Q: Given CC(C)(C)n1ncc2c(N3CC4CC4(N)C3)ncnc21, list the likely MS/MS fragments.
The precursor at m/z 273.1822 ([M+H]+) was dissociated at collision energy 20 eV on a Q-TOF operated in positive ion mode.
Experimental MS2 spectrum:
82.0652: 65 (C5H8N+)
136.0625: 66
192.1251: 44 (C9H14N5+)
200.0942: 117 (C10H10N5+)
217.1205: 999 (C10H13N6+)
273.1830: 713 (C14H21N6+)
